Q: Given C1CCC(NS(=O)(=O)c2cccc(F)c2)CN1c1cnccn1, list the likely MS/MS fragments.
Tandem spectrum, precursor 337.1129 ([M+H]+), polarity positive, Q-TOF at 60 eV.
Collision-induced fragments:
79.0299 (rel. int. 49), 81.0455 (rel. int. 25), 82.0659 (rel. int. 17) = C5H8N+, 93.0455 (rel. int. 7)
96.0563 (rel. int. 10), 106.0407 (rel. int. 11), 107.0611 (rel. int. 39), 108.0565 (rel. int. 74)
117.0456 (rel. int. 12), 120.0562 (rel. int. 44), 122.0720 (rel. int. 11), 132.0563 (rel. int. 8)
133.0667 (rel. int. 23), 134.0719 (rel. int. 100), 160.0874 (rel. int. 8) = C9H10N3+, 162.1032 (rel. int. 20)
CCS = 175.5
